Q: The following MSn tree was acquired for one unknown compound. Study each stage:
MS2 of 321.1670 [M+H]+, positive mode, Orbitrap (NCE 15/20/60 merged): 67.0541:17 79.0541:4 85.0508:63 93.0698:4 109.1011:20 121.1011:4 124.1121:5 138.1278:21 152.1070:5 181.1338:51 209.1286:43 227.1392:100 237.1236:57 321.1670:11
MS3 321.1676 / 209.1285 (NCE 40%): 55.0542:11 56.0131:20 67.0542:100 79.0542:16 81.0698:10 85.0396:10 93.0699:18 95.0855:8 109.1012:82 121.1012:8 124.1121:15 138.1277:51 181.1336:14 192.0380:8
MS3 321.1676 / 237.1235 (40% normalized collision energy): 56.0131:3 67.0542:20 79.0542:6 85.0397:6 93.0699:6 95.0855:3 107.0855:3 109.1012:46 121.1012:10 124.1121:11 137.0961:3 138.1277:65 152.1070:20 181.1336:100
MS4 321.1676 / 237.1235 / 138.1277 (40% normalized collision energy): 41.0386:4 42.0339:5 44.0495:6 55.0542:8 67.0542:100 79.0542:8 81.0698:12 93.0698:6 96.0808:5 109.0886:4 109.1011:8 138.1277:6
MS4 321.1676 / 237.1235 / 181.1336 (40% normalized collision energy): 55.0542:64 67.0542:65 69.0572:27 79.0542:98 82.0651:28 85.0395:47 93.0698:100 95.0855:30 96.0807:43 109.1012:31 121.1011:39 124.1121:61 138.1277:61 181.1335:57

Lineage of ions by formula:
C14H21N6O3+, minus C3H4N4O gives C11H17N2O2+
C14H21N6O3+, minus C2H4N4 gives C12H17N2O3+, minus C3HNO3 gives C9H16N+
C14H21N6O3+, minus C2H4N4 gives C12H17N2O3+, minus C2O2 gives C10H17N2O+
What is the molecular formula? C14H20N6O3
Structure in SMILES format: CCC1CCC2(CC1)NC(=O)N(CC(=O)Nc1ncn[nH]1)C2=O
